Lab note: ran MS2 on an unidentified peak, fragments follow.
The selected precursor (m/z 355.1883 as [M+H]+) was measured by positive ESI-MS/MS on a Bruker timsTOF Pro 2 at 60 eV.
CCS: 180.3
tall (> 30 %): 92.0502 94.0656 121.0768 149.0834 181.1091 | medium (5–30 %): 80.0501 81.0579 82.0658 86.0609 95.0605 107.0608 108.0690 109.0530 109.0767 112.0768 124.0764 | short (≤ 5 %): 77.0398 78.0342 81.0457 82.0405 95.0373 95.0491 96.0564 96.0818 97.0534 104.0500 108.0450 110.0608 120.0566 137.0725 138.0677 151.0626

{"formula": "C18H22N6O2", "smiles": "COC1CN(Cc2nc(CCc3ccccc3)no2)CC1c1c[nH]nn1"}
